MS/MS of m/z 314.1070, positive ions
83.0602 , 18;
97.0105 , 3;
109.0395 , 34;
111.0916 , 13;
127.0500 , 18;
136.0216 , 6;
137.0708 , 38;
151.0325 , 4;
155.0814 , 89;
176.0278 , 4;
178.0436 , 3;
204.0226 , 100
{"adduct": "[M+H]+", "neutral_mass": "313.0997", "formula": "C15H15N5OS", "fragments": "204.0226 C9H6N3OS+, 137.0708 C7H9N2O+, 111.0916 C6H11N2+, 109.0395 C5H5N2O+, 83.0602 C4H7N2+", "groups": "amide; pyridine; pyrazole; thiazole", "smiles": "O=C(Nc1nc(-c2cccnc2)cs1)c1cc(C)n(CC)n1", "instrument": "Orbitrap ID-X", "collision_energy": "60% (normalized)"}
